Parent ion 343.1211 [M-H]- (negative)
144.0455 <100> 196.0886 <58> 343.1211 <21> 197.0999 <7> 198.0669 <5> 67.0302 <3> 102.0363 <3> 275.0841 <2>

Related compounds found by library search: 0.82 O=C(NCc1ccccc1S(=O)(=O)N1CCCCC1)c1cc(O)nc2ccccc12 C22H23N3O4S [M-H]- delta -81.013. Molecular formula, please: C20H16N4O2. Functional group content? amide, benzene ring, pyrazole. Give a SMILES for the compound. O=C(Nc1ccccc1Cn1cccn1)c1cc(-c2ccccc2)on1. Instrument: Bruker timsTOF Pro 2. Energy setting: 20 eV. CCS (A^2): 186.8.
